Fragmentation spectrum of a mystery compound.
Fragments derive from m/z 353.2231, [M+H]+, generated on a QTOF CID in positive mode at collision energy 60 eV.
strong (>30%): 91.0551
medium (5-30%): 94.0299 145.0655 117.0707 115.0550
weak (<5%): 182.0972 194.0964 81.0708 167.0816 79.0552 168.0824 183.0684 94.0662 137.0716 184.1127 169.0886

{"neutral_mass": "352.2151", "precursor_ion": "C22H29N2O2+", "fragments": "194.0964 C14H12N+, 182.0972 C13H12N+, 167.0816 C8H11N2O2+, 117.0707 C9H9+, 94.0299 C5H4NO+, 91.0551 C7H7+, 81.0708 C6H9+, 79.0552 C6H7+", "diagnostic_ions": "91.0551 = benzyl/tropylium", "formula": "C22H28N2O2", "rdbe": "10", "smiles": "CC(Cc1ccccc1)n1cccc1C(=O)N1CCOCC12CCCC2"}
